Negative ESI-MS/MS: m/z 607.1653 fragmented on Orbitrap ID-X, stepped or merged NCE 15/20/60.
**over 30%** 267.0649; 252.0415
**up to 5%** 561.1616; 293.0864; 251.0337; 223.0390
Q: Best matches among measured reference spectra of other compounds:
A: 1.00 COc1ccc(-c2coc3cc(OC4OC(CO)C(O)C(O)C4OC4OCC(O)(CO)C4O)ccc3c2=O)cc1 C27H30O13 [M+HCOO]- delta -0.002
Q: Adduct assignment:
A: [M+HCOO]-
Q: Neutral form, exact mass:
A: 562.1686
Q: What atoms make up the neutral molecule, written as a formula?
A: C27H30O13
Q: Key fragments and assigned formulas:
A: 293.0864 C11H17O9-, 267.0649 C16H11O4-, 252.0415 C15H8O4-
Q: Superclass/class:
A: Isoflavonoid O-glycosides
Q: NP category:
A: Shikimates and Phenylpropanoids / Isoflavonoids
Q: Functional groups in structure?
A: alcohol; methoxy; glycoside; benzene ring
Q: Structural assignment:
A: COc1ccc(-c2coc3cc(OC4OC(COC5OCC(O)(CO)C5O)C(O)C(O)C4O)ccc3c2=O)cc1
Q: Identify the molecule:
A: 4'-Methoxy-7-[6-O-D-apio-beta-D-furanosyl-beta-D-glucopyranosyloxy]isoflavone
Q: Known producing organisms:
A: Glycosmis pentaphylla
